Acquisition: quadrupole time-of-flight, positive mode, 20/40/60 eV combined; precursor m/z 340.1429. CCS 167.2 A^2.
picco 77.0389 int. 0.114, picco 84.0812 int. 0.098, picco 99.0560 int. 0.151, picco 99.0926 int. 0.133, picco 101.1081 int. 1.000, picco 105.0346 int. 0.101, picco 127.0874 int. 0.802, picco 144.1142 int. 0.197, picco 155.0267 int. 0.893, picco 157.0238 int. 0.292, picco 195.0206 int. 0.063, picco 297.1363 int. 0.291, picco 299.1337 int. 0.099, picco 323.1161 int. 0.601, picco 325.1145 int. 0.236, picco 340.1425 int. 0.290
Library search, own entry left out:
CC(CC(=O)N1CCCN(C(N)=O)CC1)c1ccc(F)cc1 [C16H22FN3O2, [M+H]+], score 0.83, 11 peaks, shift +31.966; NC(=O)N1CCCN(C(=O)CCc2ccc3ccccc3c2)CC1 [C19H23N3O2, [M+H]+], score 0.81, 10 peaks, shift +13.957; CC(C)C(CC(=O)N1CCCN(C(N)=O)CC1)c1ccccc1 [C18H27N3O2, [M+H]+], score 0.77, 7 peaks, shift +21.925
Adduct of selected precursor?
[M+H]+
What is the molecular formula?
C16H22ClN3O3
Major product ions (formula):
323.1161 C16H20ClN2O3+, 297.1363 C15H22ClN2O2+, 155.0267 C8H8ClO+, 144.1142 C6H14N3O+, 127.0874 C6H11N2O+, 101.1081 C5H13N2+, 99.0926 C5H11N2+, 99.0560 C4H7N2O+
Which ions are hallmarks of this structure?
77.0389 = phenyl
Rings/DBs:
7
What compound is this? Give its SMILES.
COc1ccc(CCC(=O)N2CCCN(C(N)=O)CC2)cc1Cl
